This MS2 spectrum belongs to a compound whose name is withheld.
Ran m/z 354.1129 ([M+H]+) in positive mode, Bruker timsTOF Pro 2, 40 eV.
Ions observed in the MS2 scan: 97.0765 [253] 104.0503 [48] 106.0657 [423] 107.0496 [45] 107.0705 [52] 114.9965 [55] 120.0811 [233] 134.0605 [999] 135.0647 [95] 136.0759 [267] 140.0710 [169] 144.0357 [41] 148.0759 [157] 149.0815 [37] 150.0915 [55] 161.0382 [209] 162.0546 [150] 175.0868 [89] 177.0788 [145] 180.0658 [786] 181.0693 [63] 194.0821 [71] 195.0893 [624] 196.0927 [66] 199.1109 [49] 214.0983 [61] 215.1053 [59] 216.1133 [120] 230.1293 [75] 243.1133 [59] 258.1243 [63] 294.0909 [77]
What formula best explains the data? C15H19N3O5S. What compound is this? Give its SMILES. CCn1cncc1S(=O)(=O)Nc1cc(CCC(=O)O)ccc1OC.
